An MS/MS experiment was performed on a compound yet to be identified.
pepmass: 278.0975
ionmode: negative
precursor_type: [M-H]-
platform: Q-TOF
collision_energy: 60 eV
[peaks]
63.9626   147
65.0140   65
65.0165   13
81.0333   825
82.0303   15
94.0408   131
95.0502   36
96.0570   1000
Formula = C13H17N3O2S
Smiles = CC(CS(=O)(=O)Nc1ccnn1C)c1ccccc1
